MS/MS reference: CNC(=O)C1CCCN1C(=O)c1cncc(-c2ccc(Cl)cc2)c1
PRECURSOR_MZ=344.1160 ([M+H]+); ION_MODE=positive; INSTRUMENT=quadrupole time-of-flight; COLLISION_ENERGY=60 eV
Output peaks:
-----
125.040 (0.05);
126.047 (0.19);
152.050 (0.35);
153.058 (0.74);
155.073 (0.03);
161.016 (0.37);
162.013 (0.12);
180.056 (0.03);
188.027 (1.00);
216.021 (0.03)
-----
Collision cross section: 188.0
